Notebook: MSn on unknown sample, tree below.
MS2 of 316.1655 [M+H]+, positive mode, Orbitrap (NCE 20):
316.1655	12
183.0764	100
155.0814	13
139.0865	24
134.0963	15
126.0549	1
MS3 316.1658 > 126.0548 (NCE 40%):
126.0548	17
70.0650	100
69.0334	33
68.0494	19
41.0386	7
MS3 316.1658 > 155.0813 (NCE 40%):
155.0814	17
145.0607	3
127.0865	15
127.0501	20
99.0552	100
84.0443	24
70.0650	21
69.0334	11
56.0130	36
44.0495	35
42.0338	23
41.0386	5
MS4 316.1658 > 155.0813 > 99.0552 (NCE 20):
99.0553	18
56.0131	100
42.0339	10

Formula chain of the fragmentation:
C17H22N3O3+ -(C11H14N2O)-> C6H8NO2+
C17H22N3O3+ -(C10H11NO)-> C7H11N2O2+ -(C3H4O)-> C4H7N2O+
Formula	C17H21N3O3
Smiles	CC1Cc2ccccc2N1C(=O)CCCN1C(=O)CN(C)C1=O
